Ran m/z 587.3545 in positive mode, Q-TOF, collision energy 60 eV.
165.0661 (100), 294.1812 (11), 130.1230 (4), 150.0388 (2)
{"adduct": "[2M+H]+", "formula": "C15H23N3O3", "fragments": "294.1812 C15H24N3O3+, 165.0661 C8H9N2O2+, 130.1230 C7H16NO+", "groups": "urea; pyridine", "smiles": "CCN(CC1CCCO1)C(=O)Nc1cn(C)c(=O)cc1C"}
